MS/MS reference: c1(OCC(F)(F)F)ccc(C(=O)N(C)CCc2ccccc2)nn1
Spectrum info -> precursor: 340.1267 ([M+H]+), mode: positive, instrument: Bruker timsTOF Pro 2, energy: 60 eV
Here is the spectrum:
S, above 30% of base peak: [77.039 79.055 103.055 105.071]
M, 5-30%: [94.017 [C4H2N2O+] 95.024 [C4H3N2O+] 177.027 [C6H4F3N2O+]]
